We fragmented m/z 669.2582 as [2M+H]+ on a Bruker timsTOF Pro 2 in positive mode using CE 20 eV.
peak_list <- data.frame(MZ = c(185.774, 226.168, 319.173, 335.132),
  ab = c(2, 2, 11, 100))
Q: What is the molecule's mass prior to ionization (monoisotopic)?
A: 334.1241
Q: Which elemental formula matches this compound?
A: C16H16F2N4O2
